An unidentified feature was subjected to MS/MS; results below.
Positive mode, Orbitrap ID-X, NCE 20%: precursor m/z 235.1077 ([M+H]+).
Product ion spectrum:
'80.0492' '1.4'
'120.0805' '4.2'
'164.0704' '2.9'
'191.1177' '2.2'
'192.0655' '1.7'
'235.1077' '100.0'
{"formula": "C12H14N2O3", "smiles": "CCN1C(=O)CC(C(=O)O)C1c1cccnc1"}
